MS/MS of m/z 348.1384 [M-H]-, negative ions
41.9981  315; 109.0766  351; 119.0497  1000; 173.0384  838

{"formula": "C17H23N3O3S", "instrument": "Orbitrap ID-X", "collision_energy": "60% (normalized)"}
